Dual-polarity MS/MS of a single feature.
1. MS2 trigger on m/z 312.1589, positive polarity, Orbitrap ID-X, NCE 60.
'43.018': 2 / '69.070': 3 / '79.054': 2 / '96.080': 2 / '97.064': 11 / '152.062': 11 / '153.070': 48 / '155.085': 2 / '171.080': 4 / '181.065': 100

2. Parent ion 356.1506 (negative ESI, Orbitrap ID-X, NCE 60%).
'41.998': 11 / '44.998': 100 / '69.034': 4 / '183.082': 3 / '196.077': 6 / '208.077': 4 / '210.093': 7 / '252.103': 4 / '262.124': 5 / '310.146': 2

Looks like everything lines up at 311.1516 from 312.1589 as [M+H]+, 311.1524 from 356.1506 as [M+HCOO]- neutral.
{"formula": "C19H21NO3", "fragments": "from the [M+H]+ precursor, 181.065 C13H9O+; 153.070 C12H9+; 152.062 C12H8+; 97.064 C6H9O+; 69.070 C5H9+", "smiles": "O=C(NCC1(O)CCOCC1)c1ccc(-c2ccccc2)cc1"}
